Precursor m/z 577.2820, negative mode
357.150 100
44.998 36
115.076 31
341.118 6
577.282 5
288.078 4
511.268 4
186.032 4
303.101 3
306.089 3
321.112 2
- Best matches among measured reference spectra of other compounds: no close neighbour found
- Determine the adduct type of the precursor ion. [M+HCOO]-
- Chemical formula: C30H41FO7
- Major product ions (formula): 511.268 C30H39O7-; 115.076 C6H11O2-; 44.998 CHO2-
- m/z 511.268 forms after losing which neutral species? CH3FO2
- Classification: Steroids and steroid derivatives / Pregnane steroids
- Notes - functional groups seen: ester, ketone, alcohol, steroid-type tetracycle
- Which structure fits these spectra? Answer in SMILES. CC(C)(C)CC(=O)OCC(=O)C12OC(C)(C)OC1CC1C3CCC4=CC(=O)C=CC4(C)C3(F)C(O)CC12C
- Compound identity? Triamcinolone hexacetonide
- MS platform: Orbitrap ID-X
- Collision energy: NCE 20/30/60 merged
